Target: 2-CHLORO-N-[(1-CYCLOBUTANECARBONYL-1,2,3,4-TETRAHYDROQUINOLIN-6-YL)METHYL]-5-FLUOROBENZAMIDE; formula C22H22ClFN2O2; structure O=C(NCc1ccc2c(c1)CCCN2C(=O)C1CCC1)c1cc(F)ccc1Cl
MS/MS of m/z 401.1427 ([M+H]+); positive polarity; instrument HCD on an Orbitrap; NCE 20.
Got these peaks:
    mass=146.096 | abundance=34
    mass=216.138 | abundance=11
    mass=228.138 | abundance=100
    mass=314.074 | abundance=2
    mass=401.143 | abundance=7
